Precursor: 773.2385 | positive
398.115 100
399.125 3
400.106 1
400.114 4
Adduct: [2M+Na]+
Formula: C18H21N3O4S
Instrument: Bruker timsTOF Pro 2
Collision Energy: 20 eV
Ccs: 270.6
